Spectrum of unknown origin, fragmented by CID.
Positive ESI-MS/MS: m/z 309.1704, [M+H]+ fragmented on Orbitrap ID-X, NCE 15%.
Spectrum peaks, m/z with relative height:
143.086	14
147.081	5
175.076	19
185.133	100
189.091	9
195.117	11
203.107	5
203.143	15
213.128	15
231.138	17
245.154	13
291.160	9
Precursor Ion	C17H25O5+
Formula	C17H24O5
Rdbe	6
Np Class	Terpenoids; Sesquiterpenoids; Germacrane sesquiterpenoids
Groups	ester, lactone, alcohol
Name	Inulicin
Smiles	C1(O)C(C(C)CCCOC(C)=O)=C(C)CC2OC(=O)C(=C)C21
Reported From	Pentanema britannicum, Inula japonica
